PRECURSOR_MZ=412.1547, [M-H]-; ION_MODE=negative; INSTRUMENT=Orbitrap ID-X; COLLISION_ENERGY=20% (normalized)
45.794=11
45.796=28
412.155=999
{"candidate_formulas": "C21H24ClN5O2 (+0.3 ppm), C13H26Cl2FN9O (-0.4 ppm), C19H20FN7O3 (+2.0 ppm); 65 CHNOPSFCl formulas within 5 ppm", "formula": "C21H24ClN5O2", "rdbe": "12"}
